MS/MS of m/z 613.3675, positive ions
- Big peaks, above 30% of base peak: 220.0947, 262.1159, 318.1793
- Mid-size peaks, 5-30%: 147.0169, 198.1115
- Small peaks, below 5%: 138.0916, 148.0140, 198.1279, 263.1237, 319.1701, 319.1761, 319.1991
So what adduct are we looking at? [2M+Na]+. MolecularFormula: C15H25N3O3. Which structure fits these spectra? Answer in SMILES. CC1CN(C(=O)CCc2nc(C(C)(C)C)no2)CC(C)O1. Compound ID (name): 3-(3-tert-butyl-1,2,4-oxadiazol-5-yl)-1-(2,6-dimethylmorpholin-4-yl)propan-1-one. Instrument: Bruker timsTOF Pro 2. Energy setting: 60 eV. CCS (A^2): 251.0.
